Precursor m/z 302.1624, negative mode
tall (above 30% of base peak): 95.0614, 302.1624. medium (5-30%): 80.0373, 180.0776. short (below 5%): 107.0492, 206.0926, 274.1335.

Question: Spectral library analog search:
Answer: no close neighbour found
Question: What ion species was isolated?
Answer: [M-H]-
Question: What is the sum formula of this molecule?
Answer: C15H21N5O2
Question: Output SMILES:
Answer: O=C(OCC)c1cnc(NCCn2ccnc2CC)nc1C
Question: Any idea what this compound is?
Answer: ethyl 2-{[2-(2-ethyl-1H-imidazol-1-yl)ethyl]amino}-4-methylpyrimidine-5-carboxylate
Question: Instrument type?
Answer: Bruker timsTOF Pro 2
Question: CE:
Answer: stepped 20/40/60 eV
Question: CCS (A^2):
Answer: 179.7
